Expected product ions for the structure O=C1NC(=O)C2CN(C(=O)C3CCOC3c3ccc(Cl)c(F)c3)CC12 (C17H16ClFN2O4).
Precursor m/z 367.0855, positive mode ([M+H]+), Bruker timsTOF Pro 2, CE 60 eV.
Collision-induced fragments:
strong (>30%): 143.0060 [C7H5ClF+] 96.0449 [C5H6NO+] 146.0530 [C10H7F+]
medium (5-30%): 147.0603 [C10H8F+] 148.0688 [C10H9F+] 78.0346 69.0342 [C4H5O+] 281.0487 [C13H11ClFN2O2+] 134.0525 [C9H7F+] 68.0503 [C4H6N+] 133.0456 [C9H6F+] 167.0459
